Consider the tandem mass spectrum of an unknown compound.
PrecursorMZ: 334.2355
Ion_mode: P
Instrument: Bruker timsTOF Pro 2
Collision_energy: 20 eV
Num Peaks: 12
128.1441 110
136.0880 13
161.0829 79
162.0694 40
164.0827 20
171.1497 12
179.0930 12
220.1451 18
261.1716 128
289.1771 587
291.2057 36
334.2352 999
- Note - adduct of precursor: [M+H]+
- Neutral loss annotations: C2H7N (dimethylamine or ethylamine) to 289.1771
- Predicted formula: C16H27N7O
- Translate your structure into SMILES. Cc1c(C(=O)NC(CC(C)C)CN(C)C)nnn1-c1ccn(C)n1
